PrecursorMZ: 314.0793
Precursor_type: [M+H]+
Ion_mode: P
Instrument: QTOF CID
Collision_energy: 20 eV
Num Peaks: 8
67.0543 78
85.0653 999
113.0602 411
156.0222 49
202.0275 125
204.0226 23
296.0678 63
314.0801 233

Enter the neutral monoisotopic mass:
313.0717
Formula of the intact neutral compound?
C14H16ClNO5
Precursor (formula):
C14H17ClNO5+
State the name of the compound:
2-[2-chloro-4-(oxane-4-amido)phenoxy]acetic acid
Structure, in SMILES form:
O=C(O)COc1ccc(NC(=O)C2CCOCC2)cc1Cl
